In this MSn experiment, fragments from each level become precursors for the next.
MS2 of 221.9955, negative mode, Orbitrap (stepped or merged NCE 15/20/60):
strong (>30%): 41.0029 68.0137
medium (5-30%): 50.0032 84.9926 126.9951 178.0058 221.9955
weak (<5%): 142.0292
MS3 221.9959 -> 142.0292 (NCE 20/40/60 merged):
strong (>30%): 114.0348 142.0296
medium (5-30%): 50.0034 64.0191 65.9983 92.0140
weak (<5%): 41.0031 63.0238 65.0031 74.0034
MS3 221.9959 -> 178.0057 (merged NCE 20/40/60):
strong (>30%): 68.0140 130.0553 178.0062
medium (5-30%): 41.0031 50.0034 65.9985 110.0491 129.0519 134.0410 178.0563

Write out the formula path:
C10H5ClNO3- -(CHClO2)-> C9H4NO-
C10H5ClNO3- -(CO2)-> C9H5ClNO-
{"adduct": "[M-H]-", "formula": "C10H6ClNO3", "smiles": "O=C(O)c1conc1-c1ccc(Cl)cc1"}
